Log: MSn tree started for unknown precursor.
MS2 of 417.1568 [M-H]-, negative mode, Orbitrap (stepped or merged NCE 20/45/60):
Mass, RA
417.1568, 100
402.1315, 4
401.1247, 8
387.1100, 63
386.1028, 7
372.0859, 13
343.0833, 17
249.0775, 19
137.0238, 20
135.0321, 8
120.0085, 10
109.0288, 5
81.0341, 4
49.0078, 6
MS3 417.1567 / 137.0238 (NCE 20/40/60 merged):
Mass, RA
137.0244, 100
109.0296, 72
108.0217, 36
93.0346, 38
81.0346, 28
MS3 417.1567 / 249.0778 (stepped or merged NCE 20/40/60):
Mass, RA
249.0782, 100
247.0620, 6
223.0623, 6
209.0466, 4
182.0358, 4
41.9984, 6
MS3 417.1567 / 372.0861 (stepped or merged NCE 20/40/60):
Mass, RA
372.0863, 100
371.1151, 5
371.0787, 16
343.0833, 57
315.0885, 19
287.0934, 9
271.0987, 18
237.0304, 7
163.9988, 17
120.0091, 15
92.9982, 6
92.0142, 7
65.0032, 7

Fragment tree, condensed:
C23H21N4O4-, minus C9H12O3 gives C14H9N4O-
C23H21N4O4-, minus C3H9 gives C20H12N4O4-
{"formula": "C23H22N4O4", "smiles": "COc1cc(C(=O)Nc2ccc(-c3cn4ccc(C)nc4n3)cc2)cc(OC)c1OC"}
